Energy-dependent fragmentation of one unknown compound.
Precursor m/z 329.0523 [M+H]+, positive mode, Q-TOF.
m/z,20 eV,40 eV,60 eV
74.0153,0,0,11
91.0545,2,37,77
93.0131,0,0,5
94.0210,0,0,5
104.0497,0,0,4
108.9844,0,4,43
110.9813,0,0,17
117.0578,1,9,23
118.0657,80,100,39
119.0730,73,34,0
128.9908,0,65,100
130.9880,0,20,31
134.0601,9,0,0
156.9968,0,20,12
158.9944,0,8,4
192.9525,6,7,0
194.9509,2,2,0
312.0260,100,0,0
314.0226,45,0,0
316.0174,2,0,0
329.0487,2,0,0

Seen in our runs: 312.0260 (C14H12ClFNO2S+) tops the low-energy scan, 128.9908 (C6H3ClF+) tops the high-energy scan.
- Give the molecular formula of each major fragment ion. 312.0260 C14H12ClFNO2S+, 128.9908 C6H3ClF+, 119.0730 C8H9N+, 117.0578 C8H7N+, 108.9844 C6H2Cl+, 91.0545 C7H7+, 74.0153 C6H2+
- Give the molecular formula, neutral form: C14H14ClFN2O2S
- Resolved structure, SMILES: NC(CNS(=O)(=O)c1cc(F)ccc1Cl)c1ccccc1
